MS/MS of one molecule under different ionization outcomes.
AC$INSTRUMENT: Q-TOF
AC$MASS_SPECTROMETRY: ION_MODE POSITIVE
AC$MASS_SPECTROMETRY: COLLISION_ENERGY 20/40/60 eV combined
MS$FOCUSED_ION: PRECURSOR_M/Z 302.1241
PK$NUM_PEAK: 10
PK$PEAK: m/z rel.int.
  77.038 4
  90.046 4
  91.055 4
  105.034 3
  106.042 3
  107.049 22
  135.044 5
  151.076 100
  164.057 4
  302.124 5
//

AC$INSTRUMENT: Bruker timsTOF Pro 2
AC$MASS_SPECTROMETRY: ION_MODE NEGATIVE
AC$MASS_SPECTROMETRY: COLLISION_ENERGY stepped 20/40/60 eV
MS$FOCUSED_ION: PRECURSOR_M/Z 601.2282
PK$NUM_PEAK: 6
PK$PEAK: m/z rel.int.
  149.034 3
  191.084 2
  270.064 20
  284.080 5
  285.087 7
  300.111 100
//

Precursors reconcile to 301.1168 from 302.1241 as [M+H]+; 301.1177 from 601.2282 as [2M-H]-.
Which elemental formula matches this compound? C14H15N5O3. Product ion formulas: from the [M+H]+ precursor, 164.057 C6H6N5O+, 151.076 C9H11O2+, 135.044 C8H7O2+, 107.049 C7H7O+, 91.055 C7H7+. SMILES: COc1ccc(CNc2nc(=O)c3cn[nH]c3[nH]2)cc1OC.
